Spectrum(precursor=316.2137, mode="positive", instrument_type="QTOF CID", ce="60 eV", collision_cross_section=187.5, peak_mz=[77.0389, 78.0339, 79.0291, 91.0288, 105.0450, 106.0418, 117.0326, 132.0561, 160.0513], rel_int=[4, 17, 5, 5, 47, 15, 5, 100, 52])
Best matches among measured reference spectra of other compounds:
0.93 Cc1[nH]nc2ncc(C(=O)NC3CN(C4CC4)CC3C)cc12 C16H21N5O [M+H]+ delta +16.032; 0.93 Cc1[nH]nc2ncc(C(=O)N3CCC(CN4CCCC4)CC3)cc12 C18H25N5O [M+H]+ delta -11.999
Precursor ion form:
[M+H]+
Candidate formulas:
C9H27ClFN9 (+0.7 ppm), C17H25N5O (+1.6 ppm), C12H25F4N5 (+5.8 ppm); 10 CHNOPSFCl formulas within 10 ppm
Assigned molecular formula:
C17H25N5O
Formula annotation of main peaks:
160.0513 C8H6N3O+; 132.0561 C7H6N3+; 105.0450 C6H5N2+; 91.0288 C5H3N2+; 78.0339 C5H4N+
Structure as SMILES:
Cc1[nH]nc2ncc(C(=O)N3CCN(CCC(C)C)CC3)cc12
